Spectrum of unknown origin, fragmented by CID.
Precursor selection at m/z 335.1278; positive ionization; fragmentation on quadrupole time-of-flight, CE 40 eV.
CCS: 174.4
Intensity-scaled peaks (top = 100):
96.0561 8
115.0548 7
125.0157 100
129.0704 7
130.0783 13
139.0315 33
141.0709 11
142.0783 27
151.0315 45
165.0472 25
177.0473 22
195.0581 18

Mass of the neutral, [M+H]+ basis: 335.1278 - 1.0073 = 334.1205 Da
Of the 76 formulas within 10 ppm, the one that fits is C16H19ClN4O2 (+2.6 ppm, RDBE 9).
Going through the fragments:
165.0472 C10H10Cl+, loss of C6H10N4O2
151.0315 C9H8Cl+, loss of C7H12N4O2
142.0783 C11H10+, loss of C5H10ClN4O2
139.0315 C8H8Cl+, loss of C8H12N4O2
125.0157 C7H6Cl+, loss of C9H14N4O2; chlorobenzyl
Taken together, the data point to CC(NC(=O)C1(c2ccccc2Cl)CCOCC1)c1nc[nH]n1 (C16H19ClN4O2).
